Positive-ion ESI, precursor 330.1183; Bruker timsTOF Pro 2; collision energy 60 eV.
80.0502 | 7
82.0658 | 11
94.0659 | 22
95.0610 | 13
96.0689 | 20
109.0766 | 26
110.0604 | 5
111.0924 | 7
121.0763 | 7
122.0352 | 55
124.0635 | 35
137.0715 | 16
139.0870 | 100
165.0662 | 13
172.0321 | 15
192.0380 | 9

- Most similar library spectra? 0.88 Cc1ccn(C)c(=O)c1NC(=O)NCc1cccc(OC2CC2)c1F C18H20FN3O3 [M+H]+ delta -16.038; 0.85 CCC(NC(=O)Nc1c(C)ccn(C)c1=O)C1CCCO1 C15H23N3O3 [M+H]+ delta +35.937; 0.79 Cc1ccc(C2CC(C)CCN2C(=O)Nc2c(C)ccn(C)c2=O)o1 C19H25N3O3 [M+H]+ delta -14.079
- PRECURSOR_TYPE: [M+H]+
- Formula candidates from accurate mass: C13H14F3N5O2 (+3.2 ppm), C8H21ClN7O3P (-6.6 ppm), C9H21FN5O3PS (+7.1 ppm), C9H21Cl2N7O2 (-7.2 ppm), C18H19NO3S (+7.5 ppm); 53 CHNOPSFCl formulas within 10 ppm
- Predicted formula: C13H14F3N5O2
- Ion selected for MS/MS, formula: C13H15F3N5O2+
- Which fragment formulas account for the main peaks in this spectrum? 139.0870 C7H11N2O+; 122.0352 C5H4N3O+; 109.0766 C6H9N2+
- SMILES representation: Cc1ccn(C)c(=O)c1NC(=O)Nc1ccn(CC(F)(F)F)n1
